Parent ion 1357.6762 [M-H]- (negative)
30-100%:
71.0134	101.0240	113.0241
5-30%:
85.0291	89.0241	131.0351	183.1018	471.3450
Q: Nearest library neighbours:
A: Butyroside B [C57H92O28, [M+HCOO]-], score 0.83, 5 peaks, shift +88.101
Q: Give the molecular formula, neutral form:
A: C67H106O28
Q: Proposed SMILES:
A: C=CC(C)(O)CCC=C(C)C(=O)OC1CC2(C(=O)O)CCC3(C)C(=CCC4C5(C)CCC(OC6OC(COC7OCC(O)C(O)C7O)C(O)C(OC7OCC(O)C(O)C7O)C6OC6OC(CO)C(O)C(O)C6OC6OCC(O)C(O)C6O)C(C)(C)C5CCC43C)C2CC1(C)C
Q: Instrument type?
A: Orbitrap ID-X
Q: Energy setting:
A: NCE 45
